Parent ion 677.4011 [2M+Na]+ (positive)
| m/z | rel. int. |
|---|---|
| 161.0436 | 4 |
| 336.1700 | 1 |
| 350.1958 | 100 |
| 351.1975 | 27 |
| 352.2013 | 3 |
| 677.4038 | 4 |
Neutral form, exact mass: 327.2059. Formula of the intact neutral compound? C18H25N5O. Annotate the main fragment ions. 350.1958 C18H25N5NaO+; 161.0436 C5H6N4NaO+. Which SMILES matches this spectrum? CCc1ccc(C2CCCN(C(=O)NCc3ncn(C)n3)C2)cc1. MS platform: Bruker timsTOF Pro 2. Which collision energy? stepped 20/40/60 eV. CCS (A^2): 255.8.
